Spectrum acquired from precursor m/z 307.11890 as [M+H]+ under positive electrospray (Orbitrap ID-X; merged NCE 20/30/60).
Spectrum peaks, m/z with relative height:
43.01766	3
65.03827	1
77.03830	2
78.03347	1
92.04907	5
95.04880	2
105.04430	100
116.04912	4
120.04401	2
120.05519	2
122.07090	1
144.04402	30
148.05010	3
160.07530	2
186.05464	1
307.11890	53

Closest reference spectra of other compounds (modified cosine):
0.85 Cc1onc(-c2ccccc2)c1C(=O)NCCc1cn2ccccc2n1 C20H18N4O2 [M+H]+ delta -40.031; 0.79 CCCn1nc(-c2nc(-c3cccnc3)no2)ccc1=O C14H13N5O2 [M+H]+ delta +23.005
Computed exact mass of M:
306.1117
Candidate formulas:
C17H14N4O2 (-0.2 ppm), C13H19FO7 (+0.5 ppm), C7H20F2N6OS2 (+2.7 ppm), C12H17F3N4S (-3.2 ppm), C10H20F2O8 (-3.3 ppm); 25 CHNOPSFCl formulas within 5 ppm
Write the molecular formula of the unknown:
C17H14N4O2
SMILES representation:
Cc1onc(-c2ccccc2)c1C(=O)NN=Cc1ccncc1
Chemical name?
5-methyl-3-phenyl-N'-(4-pyridinylmethylene)-4-isoxazolecarbohydrazide
